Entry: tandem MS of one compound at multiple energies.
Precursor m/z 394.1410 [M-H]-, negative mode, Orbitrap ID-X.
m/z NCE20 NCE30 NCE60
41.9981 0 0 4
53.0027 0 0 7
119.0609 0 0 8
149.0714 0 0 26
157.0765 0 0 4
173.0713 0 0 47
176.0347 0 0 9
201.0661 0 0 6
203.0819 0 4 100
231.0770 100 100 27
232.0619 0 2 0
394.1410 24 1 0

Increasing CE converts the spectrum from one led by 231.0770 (C12H11N2O3-) to one led by 203.0819 (C11H11N2O2-).
fragments: 231.0770 C12H11N2O3-, 203.0819 C11H11N2O2-, 173.0713 C10H9N2O-, 149.0714 C8H9N2O-
formula: C21H21N3O5
smiles: O=C(Nc1cnc2c(c1)COCC2)C1CC(=O)N(c2ccc3c(c2)OCCO3)C1
